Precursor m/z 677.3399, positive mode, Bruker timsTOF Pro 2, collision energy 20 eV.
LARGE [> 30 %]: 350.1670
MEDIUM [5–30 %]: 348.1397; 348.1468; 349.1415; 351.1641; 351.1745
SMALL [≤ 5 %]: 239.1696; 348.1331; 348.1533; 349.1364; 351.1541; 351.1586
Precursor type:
[2M+Na]+
Proposed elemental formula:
C16H23F2N3O2
